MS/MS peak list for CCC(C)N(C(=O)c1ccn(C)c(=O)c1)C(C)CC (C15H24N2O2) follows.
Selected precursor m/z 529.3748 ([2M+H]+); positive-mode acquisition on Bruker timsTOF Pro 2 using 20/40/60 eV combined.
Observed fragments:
mz <- c(110.0609, 153.0669, 209.1293, 265.1914)
intensity <- c(4, 8, 19, 100)
CCS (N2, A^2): 233.6
